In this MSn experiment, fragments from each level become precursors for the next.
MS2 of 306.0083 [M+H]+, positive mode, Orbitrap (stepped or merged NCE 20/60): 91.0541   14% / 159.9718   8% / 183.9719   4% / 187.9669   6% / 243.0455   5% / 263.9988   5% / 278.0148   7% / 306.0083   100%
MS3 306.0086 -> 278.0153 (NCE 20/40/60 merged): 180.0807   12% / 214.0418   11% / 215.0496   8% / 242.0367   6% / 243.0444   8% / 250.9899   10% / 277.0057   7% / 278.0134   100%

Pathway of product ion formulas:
C15H10Cl2NO2+ -(CO)-> C14H10Cl2NO+
{"formula": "C15H9Cl2NO2", "smiles": "O=c1cc(Nc2cc(Cl)cc(Cl)c2)c2ccccc2o1"}
